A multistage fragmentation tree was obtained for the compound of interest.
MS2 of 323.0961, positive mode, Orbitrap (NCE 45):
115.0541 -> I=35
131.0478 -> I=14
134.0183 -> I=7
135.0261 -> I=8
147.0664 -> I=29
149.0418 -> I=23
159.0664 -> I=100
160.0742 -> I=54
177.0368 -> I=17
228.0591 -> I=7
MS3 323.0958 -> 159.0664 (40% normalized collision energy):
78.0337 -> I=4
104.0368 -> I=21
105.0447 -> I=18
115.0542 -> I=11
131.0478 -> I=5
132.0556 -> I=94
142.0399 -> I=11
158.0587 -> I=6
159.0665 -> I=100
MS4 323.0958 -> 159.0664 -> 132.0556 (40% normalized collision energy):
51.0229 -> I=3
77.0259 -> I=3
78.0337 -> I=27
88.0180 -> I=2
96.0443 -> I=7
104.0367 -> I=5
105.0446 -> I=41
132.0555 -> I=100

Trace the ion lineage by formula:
C17H15N4OS+ -(C9H8OS)-> C8H7N4+ -(CHN)-> C7H6N3+
ADDUCT	[M+H]+
FORMULA	C17H14N4OS
SMILES	c1sccc1C(CNc1ncnc2ncccc12)c1ccco1
